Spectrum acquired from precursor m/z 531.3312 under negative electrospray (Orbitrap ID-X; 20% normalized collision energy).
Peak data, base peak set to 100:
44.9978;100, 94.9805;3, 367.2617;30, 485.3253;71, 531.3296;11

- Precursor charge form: [M+HCOO]-
- Formulas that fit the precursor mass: C19H48ClN8O2P (+0.7 ppm), C30H46O5 (-3.1 ppm), C26H42F4N4 (-3.2 ppm); 37 CHNOPSFCl formulas within 5 ppm
- What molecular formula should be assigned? C30H46O5
- Which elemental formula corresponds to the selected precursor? C31H47O7-
- Chemical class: Lipids and lipid-like molecules > Prenol lipids > Triterpenoids
- functional_groups: ketone, alcohol, steroid-type tetracycle
- Structure, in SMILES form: CC(CC(O)C(O)C(C)(C)O)C1=C2C=CC3C4(C)CCC(=O)C(C)(C)C4CCC3(C)C2(C)CC1=O
- What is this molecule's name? 11-Anhydro-16-oxoalisol A
